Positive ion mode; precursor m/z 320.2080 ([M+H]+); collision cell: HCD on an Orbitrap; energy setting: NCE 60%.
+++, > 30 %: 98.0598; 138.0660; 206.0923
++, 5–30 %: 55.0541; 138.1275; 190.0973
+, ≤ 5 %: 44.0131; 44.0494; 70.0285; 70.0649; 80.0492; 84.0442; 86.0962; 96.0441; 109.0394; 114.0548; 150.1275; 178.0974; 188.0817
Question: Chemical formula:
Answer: C16H25N5O2
Question: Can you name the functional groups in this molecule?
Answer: amide, tertiary amine, piperidine, pyrimidine
Question: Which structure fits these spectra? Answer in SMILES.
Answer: Cc1cc(=O)nc(N2CCC(C(N)=O)(N3CCCCC3)CC2)[nH]1
